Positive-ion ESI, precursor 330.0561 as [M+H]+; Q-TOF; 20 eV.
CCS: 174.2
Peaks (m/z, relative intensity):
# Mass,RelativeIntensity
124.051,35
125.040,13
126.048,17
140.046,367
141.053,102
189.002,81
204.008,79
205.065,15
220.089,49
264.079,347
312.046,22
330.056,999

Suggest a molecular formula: C12H12FN3O5S
Enter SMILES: COc1ccc(S(=O)(=O)Nc2cc(C(=O)O)n(C)n2)cc1F
Identify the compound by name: 3-(3-fluoro-4-methoxybenzenesulfonamido)-1-methyl-1H-pyrazole-5-carboxylic acid
